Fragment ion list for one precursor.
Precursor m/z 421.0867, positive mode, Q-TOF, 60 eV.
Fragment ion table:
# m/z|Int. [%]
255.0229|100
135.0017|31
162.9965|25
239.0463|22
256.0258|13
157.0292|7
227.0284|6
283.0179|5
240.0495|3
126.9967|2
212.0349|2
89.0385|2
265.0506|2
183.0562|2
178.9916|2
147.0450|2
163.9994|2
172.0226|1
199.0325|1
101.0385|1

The [M+H]+ assignment implies a neutral mass of 421.0867 - 1.0073 = 420.0794 Da.
Formula: C22H16N2O5S, +3.4 ppm, RDBE 16 (one of 285 candidates at 10 ppm).
Main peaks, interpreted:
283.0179 C14H7N2O3S+, loss of C8H10O2
255.0229 C13H7N2O2S+, loss of C9H10O3
227.0284 C12H7N2OS+, loss of C10H10O4
157.0292 C10H5O2+, loss of C12H12N2O3S
Candidate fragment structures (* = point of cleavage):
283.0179 *C1c2c(oc3ccccc3c2=O)C(=O)N1c1nccs1
Structure: CCOc1cc(C2c3c(oc4ccccc4c3=O)C(=O)N2c2nccs2)ccc1O (C22H16N2O5S).
